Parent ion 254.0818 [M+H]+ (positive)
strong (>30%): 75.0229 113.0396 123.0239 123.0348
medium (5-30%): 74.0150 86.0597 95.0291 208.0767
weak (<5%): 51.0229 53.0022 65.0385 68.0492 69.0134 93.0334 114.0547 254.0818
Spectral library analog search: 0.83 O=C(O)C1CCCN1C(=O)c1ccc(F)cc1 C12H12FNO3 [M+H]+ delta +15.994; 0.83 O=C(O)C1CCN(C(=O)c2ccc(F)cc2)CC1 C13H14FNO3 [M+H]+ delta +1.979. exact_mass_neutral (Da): 253.0750. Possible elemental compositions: C9H17Cl2N3O (-1.4 ppm), C12H12FNO4 (-2.0 ppm), C15H11NO3 (+2.5 ppm); 10 CHNOPSFCl formulas within 5 ppm. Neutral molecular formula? C12H12FNO4. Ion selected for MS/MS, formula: C12H13FNO4+. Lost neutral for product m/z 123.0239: C5H9NO3. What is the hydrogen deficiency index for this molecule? 7. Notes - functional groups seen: carboxylic acid, amide, alcohol, benzene ring, pyrrolidine, aryl fluoride. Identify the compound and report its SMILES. O=C(O)C1CC(O)CN1C(=O)c1ccc(F)cc1. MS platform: Orbitrap ID-X, MSn scans merged into one pseudo-MS2. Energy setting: stepped or merged NCE 20/30/40/60.
